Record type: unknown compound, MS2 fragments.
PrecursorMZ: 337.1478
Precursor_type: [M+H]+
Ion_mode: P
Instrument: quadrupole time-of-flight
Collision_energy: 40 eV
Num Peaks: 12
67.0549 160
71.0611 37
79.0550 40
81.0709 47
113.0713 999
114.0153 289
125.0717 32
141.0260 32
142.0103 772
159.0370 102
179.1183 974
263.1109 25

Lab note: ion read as [M+H]+, so M = 337.1478 - 1.0073 = 336.1405 Da.
Of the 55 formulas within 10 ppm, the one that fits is C16H18F2N4O2 (+2.2 ppm, RDBE 9).
How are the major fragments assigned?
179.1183 C10H15N2O+, loss of C6H4F2N2O
142.0103 C6H2F2NO+, loss of C10H17N3O
114.0153 C5H2F2N+, loss of C11H17N3O2
113.0713 C5H9N2O+, loss of C11H10F2N2O
67.0549 C5H7+, loss of C11H12F2N4O2
We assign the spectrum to N-[(1S,3R)-3-[(5-ethyl-1,3,4-oxadiazol-2-yl)methyl]cyclopentyl]-3,5-difluoropyridine-2-carboxamide, formula C16H18F2N4O2, SMILES CCc1nnc(CC2CCC(NC(=O)c3ncc(F)cc3F)C2)o1.
